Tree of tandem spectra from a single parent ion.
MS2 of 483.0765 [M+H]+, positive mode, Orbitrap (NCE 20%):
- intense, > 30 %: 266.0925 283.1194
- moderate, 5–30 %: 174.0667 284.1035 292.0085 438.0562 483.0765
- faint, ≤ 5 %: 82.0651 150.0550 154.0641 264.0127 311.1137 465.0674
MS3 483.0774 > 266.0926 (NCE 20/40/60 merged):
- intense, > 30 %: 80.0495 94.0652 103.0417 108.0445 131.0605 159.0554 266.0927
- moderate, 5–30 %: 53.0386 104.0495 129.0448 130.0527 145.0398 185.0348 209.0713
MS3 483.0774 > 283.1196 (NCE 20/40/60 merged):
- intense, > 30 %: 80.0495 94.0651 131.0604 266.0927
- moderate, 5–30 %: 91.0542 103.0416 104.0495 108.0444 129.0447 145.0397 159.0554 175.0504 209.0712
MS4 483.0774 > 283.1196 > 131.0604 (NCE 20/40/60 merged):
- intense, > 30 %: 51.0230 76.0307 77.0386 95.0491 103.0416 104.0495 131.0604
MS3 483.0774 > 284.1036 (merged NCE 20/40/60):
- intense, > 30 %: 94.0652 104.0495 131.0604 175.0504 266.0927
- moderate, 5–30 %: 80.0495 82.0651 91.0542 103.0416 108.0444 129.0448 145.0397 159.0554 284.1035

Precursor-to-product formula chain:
C21H20BrN6O3+ -(C6H8BrN3O)-> C15H12N3O2+
C21H20BrN6O3+ -(C6H5BrN2O)-> C15H15N4O2+ -(C7H8N2O2)-> C8H7N2+
{"formula": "C21H19BrN6O3", "smiles": "NC(=O)c1nn(CC(=O)N2C(C(=O)Nc3cccc(Br)n3)CC3CC32)c2ccccc12", "name": "Complement factor D-IN-1"}
